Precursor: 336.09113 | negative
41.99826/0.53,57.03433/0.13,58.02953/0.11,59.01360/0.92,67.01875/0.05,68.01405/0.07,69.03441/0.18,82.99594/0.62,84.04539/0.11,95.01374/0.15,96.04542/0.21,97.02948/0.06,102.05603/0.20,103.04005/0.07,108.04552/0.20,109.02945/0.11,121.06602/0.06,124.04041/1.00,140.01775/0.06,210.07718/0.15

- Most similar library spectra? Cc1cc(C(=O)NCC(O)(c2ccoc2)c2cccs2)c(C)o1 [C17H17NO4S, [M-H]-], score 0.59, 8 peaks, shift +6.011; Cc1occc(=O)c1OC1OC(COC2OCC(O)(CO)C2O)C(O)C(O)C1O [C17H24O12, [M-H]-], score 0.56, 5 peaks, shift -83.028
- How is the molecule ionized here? [M-H]-
- Candidate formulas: C16H19NO5S (0.0 ppm), C10H18F3NO8 (-0.1 ppm), C14H13F2N5O3 (-0.7 ppm); 38 CHNOPSFCl formulas within 5 ppm
- What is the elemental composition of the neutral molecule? C16H19NO5S
- Label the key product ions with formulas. 124.04041 C6H6NO2-, 108.04552 C6H6NO-, 102.05603 C4H8NO2-, 96.04542 C5H6NO-, 82.99594 C4H3S-, 69.03441 C4H5O-, 59.01360 C2H3O2-, 41.99826 CNO-
- Any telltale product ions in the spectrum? 59.01360 = acetate or sugar cross-ring ion, 41.99826 = cyanate
- Inferred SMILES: c1(C(O)(CNC(=O)C(C)(C)OC(C)=O)c2ccco2)cccs1
- MS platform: Orbitrap ID-X
- CE: 60% (normalized)
